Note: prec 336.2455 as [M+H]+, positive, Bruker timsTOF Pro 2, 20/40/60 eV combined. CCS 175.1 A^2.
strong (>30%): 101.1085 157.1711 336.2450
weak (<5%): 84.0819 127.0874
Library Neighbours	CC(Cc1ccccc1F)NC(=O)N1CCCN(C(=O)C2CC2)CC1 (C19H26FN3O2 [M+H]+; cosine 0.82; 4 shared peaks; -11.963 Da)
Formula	C19H30FN3O
Fragments	157.1711 C9H21N2+; 101.1085 C5H13N2+
Smiles	c1(CC(C)NC(=O)N2CCCN(C(C)(C)C)CC2)ccc(F)cc1
Name	4-tert-butyl-N-[1-(4-fluorophenyl)propan-2-yl]-1,4-diazepane-1-carboxamide
